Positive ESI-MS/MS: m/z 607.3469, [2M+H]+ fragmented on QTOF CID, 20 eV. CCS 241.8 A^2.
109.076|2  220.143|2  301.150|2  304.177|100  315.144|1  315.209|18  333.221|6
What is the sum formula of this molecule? C15H21N5O2
Substructures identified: amide, pyrazole
Predicted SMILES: Cc1c(CC(=O)NC2CCCC2Oc2cn[nH]c2)cnn1C
